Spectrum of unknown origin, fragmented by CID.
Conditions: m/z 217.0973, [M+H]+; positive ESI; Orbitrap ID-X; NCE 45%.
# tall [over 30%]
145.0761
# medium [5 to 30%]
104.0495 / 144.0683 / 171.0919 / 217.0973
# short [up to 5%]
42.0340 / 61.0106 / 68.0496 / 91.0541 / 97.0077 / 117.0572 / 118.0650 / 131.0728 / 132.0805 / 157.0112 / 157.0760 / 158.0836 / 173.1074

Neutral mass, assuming [M+H]+: 217.0973 - 1.0073 = 216.0900 Da.
5 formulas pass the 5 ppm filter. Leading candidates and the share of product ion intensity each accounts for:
C12H12N2O2 +0.7 ppm, 97%
C9H13FN2O3 -4.6 ppm, 3%
C7H13ClN6 +4.6 ppm, 3%
The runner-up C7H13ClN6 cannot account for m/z 145.0761, which C12H12N2O2 explains as C9H9N2+.
The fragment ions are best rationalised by C12H12N2O2 (delta +0.7 ppm, RDBE 8).
Diagnostic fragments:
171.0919 C11H11N2+, loss of formic acid (or H2O + CO) (CH2O2)
145.0761 C9H9N2+, loss of C3H4O2
144.0683 C9H8N2+, loss of C3H5O2
Fragment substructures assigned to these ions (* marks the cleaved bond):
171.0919 *C(C)n1ccnc1-c1ccccc1
145.0761 *n1ccnc1-c1ccccc1
144.0683 *n1ccnc1-c1ccccc1
Output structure CC(C(=O)O)n1ccnc1-c1ccccc1, formula C12H12N2O2.
